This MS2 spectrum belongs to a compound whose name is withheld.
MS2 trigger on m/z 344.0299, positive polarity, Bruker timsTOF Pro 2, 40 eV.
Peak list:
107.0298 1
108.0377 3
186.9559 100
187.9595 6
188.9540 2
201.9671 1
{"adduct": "[M+H]+", "formula": "C14H15BrFNO3", "smiles": "CC(C(=O)O)C(=O)N(Cc1cc(Br)ccc1F)C1CC1", "name": "2-{[(5-bromo-2-fluorophenyl)methyl](cyclopropyl)carbamoyl}-2-methylacetic acid"}
